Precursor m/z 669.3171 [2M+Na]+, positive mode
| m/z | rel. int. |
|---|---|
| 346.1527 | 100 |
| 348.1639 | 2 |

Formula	C19H21N3O2
Rdbe	11
Instrument	Bruker timsTOF Pro 2
Collision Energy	20 eV
Ccs	239.2
